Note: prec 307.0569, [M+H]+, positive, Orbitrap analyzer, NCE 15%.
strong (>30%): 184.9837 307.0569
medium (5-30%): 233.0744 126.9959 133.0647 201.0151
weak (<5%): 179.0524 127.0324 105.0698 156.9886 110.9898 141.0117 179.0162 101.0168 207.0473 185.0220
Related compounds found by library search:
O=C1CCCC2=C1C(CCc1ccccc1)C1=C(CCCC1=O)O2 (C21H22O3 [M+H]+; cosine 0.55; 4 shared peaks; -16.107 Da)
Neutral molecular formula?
C14H14N2O2S2
Exercise: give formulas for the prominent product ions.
233.0744 C12H13N2OS+, 184.9837 C6H5N2OS2+, 133.0647 C9H9O+, 126.9959 C4H3N2OS+
Number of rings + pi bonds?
9
Annotated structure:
O=C1CSC(c2ccccc2OCC)N1c1nccs1
